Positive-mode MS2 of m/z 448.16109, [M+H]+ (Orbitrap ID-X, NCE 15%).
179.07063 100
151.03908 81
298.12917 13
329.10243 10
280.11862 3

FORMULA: C22H25NO9
PRECURSOR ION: C22H26NO9+
FRAGMENTS: 329.10243 C18H17O6+, 179.07063 C10H11O3+, 151.03908 C8H7O3+
SMILES: C(C)(O)C(NC(=O)c1c(C)cc(OC(=O)c2c(C)c(C)c(O)c(C)c2O)cc1O)C(=O)O
